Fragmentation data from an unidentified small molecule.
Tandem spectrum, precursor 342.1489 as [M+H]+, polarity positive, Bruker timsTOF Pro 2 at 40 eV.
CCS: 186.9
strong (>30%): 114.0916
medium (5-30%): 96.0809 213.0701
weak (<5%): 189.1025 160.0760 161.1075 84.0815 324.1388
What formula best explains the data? C15H23N3O4S
Propose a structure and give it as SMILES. Cc1cc(S(N)(=O)=O)cc(NC(=O)CN2CCC(O)CC2)c1C
